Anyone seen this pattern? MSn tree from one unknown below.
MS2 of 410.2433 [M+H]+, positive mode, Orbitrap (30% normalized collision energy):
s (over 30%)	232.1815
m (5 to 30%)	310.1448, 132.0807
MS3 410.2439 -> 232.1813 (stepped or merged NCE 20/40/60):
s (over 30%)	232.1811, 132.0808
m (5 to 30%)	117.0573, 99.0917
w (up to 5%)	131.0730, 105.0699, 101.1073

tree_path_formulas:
C24H32N3O3+ -(C10H10O3)-> C14H22N3+
1. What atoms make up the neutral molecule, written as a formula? C24H31N3O3
2. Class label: Benzene and substituted derivatives / Benzoic acids and derivatives
3. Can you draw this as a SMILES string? c1cc(CN2CCN(C)CC2)cc2c1CN(C(=O)c1cc(C(C)C)c(O)cc1O)C2
4. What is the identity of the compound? Onalespib
